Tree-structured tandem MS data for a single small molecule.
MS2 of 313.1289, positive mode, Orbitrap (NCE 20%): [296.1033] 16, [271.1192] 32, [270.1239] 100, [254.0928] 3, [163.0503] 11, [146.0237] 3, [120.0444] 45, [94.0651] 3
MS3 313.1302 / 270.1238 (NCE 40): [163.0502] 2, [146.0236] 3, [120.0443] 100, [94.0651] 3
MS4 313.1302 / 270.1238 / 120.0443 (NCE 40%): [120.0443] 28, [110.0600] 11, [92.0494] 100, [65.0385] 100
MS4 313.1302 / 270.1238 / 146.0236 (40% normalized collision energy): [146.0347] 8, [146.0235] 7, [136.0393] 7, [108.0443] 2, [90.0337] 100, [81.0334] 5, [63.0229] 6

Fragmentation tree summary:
C16H17N4O3+, minus CHNO gives C15H16N3O2+, minus C8H10N2O gives C7H6NO+
C16H17N4O3+, minus CHNO gives C15H16N3O2+, minus C7H12N2 gives C8H4NO2+
1. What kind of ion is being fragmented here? [M+H]+
2. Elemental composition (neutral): C16H16N4O3
3. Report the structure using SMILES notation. CC(=O)Nc1ccc(NC(=O)c2ccc(NC(N)=O)cc2)cc1
